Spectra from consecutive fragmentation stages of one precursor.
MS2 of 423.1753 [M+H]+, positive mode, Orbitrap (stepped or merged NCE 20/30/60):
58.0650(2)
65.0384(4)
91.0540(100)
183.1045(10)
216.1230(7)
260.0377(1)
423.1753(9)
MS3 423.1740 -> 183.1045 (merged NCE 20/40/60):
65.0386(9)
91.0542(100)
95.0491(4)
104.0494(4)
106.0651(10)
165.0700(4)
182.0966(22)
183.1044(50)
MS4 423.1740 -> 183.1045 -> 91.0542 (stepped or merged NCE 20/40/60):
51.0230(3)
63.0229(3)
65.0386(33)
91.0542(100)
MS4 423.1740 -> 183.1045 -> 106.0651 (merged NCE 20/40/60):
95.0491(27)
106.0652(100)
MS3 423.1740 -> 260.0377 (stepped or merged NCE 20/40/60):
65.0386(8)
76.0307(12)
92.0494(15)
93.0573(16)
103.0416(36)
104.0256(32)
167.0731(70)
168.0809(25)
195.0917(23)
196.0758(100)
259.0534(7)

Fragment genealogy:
C24H27N2O3S+ -(C11H17N)-> C13H10NO3S+
Formula	C24H26N2O3S
Smiles	CCCCN(Cc1ccccc1)C(=O)c1ccc(S(=O)(=O)Nc2ccccc2)cc1
